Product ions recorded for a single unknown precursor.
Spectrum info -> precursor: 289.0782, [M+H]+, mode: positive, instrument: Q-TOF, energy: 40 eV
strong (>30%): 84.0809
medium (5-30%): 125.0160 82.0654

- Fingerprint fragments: 125.0160 = chlorobenzyl; 84.0809 = tetrahydropyridinium (piperidine type)
- So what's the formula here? C12H17ClN2O2S
- Number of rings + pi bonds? 5
- What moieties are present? secondary amine, sulfonamide, benzene ring, piperidine, aryl chloride
- Output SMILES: Cc1cc(Cl)ccc1S(=O)(=O)NC1CCNCC1
